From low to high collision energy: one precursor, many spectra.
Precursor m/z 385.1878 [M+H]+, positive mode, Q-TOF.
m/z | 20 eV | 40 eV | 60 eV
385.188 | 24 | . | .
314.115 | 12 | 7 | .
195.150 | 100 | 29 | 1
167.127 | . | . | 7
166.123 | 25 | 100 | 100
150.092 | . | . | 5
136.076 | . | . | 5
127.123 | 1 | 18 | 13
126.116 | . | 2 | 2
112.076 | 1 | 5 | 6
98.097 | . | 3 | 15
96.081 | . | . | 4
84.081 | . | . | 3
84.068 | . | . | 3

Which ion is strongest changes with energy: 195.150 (C11H19N2O+) at the low end, 166.123 (C10H16NO+) at the high end.
Q: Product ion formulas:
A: 314.115 C16H16N3O4+; 195.150 C11H19N2O+; 166.123 C10H16NO+; 127.123 C7H15N2+; 98.097 C6H12N+
Q: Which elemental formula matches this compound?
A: C20H24N4O4
Q: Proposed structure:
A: CC1(C)CN(C(=O)C2CC2)CCN1Cc1nc(-c2ccc3c(c2)OCO3)no1
